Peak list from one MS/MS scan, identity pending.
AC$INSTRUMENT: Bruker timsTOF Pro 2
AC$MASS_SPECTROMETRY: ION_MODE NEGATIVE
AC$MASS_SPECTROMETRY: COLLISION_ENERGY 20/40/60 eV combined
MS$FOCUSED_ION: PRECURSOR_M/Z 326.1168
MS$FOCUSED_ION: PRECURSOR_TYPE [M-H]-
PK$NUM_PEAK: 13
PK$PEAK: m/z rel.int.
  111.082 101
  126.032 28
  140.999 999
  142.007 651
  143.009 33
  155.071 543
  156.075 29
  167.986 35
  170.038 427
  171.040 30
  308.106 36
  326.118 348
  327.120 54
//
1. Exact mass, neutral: 327.1237
2. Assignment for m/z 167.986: C7H3ClNO2-
3. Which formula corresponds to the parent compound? C16H22ClNO4
4. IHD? 6
5. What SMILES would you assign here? CCOc1c(Cl)cccc1NC(=O)CC(CC)(CC)C(=O)O
